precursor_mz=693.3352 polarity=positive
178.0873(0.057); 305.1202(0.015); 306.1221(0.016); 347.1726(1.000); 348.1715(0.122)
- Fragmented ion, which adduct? [2M+H]+
- Chemical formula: C17H22N4O4
- What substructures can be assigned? amide, imide, urea, pyridine, piperidine
- Proposed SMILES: CCCOc1nc(C)ccc1C(=O)N1CCCC2(C1)NC(=O)NC2=O
- State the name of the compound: 7-(6-methyl-2-propoxypyridine-3-carbonyl)-1,3,7-triazaspiro[4.5]decane-2,4-dione
- MS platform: Bruker timsTOF Pro 2
- CE: 20 eV
- CCS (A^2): 251.4
